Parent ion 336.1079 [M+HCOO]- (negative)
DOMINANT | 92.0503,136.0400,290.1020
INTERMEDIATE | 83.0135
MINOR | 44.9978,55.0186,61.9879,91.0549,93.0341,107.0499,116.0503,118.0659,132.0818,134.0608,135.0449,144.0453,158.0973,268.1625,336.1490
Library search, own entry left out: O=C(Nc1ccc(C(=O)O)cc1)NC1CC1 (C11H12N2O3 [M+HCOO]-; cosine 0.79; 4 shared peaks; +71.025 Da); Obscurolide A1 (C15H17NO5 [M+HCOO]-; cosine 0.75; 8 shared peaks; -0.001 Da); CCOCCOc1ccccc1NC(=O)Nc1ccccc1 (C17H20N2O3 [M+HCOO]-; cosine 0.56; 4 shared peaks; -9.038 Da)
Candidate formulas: C10H18ClN5O3 (-0.4 ppm), C15H17NO5 (-3.4 ppm), C6H19F2N7S2 (-5.0 ppm); 12 CHNOPSFCl formulas within 5 ppm
State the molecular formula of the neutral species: C15H17NO5
Fragmentation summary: 290.1020 C15H16NO5-, 136.0400 C7H6NO2-, 92.0503 C6H6N-
Calc. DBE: 8
Compound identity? 4-[[(2R,3R)-2-[(E,1R)-1-hydroxybut-2-enyl]-5-oxooxolan-3-yl]amino]benzoic acid
Which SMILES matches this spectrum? CC=CC(O)C1OC(=O)CC1Nc1ccc(C(=O)O)cc1
Which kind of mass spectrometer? Orbitrap ID-X
CE: stepped or merged NCE 15/20/60
